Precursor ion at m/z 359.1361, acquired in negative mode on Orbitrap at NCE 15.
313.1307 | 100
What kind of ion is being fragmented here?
[M+HCOO]-
Which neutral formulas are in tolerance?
C16H18N4O3 (0.0 ppm), C12H23FO8 (+0.6 ppm), C16H26O2S2 (+1.5 ppm), C10H19N8O2P (+3.3 ppm), C13H24F2O4S (+5.0 ppm); 21 CHNOPSFCl formulas within 5 ppm
Empirical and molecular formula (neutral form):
C16H18N4O3
Fragment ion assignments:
313.1307 C16H17N4O3-
What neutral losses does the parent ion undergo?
CH2O2 (formic acid from the adduct) to 313.1307
Putative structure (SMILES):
O=C(CNC(=O)c1ccccc1)Nc1cnn(C2CCOC2)c1
